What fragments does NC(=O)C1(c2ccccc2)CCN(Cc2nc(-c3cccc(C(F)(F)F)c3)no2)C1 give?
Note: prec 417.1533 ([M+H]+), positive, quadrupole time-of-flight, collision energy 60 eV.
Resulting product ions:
Strong	146.097 [C10H12N+]
Medium	91.055 [C7H7+]	105.070 [C8H9+]	117.070 [C9H9+]	129.070 [C10H9+]	158.097 [C11H12N+]	174.092	203.118 [C12H15N2O+]
Weak	103.054 [C8H7+]	115.055 [C9H7+]	128.062	131.086 [C10H11+]	143.074	144.081 [C10H10N+]	186.092 [C12H12NO+]
CCS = 198.6
